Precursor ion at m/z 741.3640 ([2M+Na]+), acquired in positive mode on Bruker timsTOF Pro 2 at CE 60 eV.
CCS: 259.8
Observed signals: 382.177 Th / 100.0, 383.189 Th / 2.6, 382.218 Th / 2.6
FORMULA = C17H22FN7O
